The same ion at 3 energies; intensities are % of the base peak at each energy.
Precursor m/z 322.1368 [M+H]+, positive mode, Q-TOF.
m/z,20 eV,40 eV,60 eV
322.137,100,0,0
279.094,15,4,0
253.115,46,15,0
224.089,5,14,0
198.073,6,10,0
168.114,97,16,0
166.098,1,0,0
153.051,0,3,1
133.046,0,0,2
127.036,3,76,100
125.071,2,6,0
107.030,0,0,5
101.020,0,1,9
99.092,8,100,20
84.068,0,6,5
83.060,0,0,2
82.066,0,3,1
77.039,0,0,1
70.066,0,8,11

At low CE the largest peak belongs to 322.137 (C16H18F2N3O2+); by high CE, 127.036 (C7H5F2+) is largest.
{"formula": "C16H17F2N3O2", "smiles": "c1(F)cccc(CC(=O)N2CCN(Cc3ccon3)CC2)c1F"}
